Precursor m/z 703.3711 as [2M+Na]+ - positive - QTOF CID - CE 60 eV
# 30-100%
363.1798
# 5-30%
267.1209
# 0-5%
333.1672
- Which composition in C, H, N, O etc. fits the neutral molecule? C19H24N4O2
- Structure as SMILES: c1(C(C)C)ccccc1-n1nc(C(=O)NC2C=CC(CO)C2)nc1C
